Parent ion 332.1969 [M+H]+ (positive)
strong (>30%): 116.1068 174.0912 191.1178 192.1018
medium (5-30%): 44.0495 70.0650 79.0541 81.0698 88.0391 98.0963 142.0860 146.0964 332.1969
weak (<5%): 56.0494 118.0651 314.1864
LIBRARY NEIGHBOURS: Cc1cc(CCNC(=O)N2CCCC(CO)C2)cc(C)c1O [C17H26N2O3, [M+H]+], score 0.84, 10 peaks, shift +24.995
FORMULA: C18H25N3O3
DIAGNOSTIC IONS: 70.0650 = pyrrolinium (proline/pyrrolidine immonium)
RDBE: 8
SMILES: N1(c2cccc(CNC(=O)N3CCCC(CO)C3)c2)CCCC1=O
INSTRUMENT: Orbitrap ID-X
COLLISION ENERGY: NCE 20/30/60 merged
